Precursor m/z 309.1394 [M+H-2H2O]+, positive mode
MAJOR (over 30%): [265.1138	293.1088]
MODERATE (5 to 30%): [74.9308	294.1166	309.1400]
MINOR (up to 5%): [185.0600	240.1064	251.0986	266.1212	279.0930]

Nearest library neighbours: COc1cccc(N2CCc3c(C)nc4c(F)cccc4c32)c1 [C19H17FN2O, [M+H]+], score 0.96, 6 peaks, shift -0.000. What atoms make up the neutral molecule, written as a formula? C22H20N2O2. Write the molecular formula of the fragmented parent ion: C22H17N2+. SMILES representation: Cc1ccccc1N1CC(C(=O)Nc2ccc3ccccc3c2)CC1=O. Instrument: Orbitrap ID-X. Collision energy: NCE 60%.
